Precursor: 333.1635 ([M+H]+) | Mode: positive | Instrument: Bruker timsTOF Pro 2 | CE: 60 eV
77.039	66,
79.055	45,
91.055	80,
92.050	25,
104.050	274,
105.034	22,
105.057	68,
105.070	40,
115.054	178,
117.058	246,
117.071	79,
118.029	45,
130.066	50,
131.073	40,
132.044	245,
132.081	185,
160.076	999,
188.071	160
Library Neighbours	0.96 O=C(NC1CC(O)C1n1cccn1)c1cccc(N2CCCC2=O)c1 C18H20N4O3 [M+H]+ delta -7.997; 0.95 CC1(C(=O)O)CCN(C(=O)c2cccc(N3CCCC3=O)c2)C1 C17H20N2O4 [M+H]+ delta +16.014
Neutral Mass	332.1558
Formula	C18H24N2O2S
Diagnostic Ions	77.039 = phenyl
Groups	amide; lactam; thioether; benzene ring
Smiles	CSC1CCCCN(C(=O)c2cccc(N3CCCC3=O)c2)C1
